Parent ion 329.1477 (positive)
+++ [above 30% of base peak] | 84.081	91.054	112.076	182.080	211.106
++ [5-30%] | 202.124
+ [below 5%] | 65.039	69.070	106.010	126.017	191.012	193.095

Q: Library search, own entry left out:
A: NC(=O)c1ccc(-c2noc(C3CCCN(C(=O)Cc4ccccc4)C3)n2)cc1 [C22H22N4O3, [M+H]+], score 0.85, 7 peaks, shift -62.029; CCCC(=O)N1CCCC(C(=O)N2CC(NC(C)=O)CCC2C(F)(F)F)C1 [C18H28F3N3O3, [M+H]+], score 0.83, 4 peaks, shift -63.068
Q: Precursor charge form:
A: [M+H]+
Q: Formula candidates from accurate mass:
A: C18H23ClF2O (-0.4 ppm), C16H19F3N2O2 (+1.7 ppm), C11H26ClN4O3P (-8.2 ppm); 50 CHNOPSFCl formulas within 10 ppm
Q: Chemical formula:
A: C16H19F3N2O2
Q: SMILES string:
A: O=C(NCC(F)(F)F)C1CCCN(C(=O)Cc2ccccc2)C1
Q: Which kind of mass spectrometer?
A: Bruker timsTOF Pro 2
Q: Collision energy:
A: 40 eV
Q: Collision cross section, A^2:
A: 167.2
